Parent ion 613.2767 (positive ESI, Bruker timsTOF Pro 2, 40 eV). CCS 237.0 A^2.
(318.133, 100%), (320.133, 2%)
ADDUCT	[2M+Na]+
NEUTRAL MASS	295.1433
FORMULA	C16H17N5O
